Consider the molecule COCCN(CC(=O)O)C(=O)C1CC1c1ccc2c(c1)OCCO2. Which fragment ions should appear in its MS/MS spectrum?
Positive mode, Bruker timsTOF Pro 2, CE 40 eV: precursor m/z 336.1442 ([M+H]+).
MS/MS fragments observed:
strong (>30%): 175.0762 [C11H11O2+] 131.0498 [C9H7O+] 203.0710 [C12H11O3+] 185.0605 [C12H9O2+]
medium (5-30%): 147.0449 [C9H7O2+] 119.0499 [C8H7O+] 160.0527 [C10H8O2+] 103.0553 [C8H7+] 159.0449 [C10H7O2+]
